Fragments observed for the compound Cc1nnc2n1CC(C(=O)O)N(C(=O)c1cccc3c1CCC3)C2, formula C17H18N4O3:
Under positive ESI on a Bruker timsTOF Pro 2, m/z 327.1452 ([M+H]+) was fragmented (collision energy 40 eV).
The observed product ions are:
• 91.0552 [5] (C7H7+)
• 115.0553 [19] (C9H7+)
• 117.0708 [56] (C9H9+)
• 145.0655 [100] (C10H9O+)
Ion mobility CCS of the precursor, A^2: 179.3
